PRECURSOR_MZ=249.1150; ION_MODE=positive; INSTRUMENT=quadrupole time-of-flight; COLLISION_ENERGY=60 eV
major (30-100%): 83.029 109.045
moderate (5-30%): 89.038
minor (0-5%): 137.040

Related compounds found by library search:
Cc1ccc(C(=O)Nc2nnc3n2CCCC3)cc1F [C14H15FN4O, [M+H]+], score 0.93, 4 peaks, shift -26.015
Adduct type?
[M+H]+
State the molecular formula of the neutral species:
C12H13FN4O
Molecular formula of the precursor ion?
C12H14FN4O+
Exercise: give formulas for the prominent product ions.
109.045 C7H6F+; 89.038 C7H5+
Any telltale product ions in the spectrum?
109.045 = fluorobenzyl
Structural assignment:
Cc1ccc(F)cc1C(=O)Nc1nnc(C)n1C
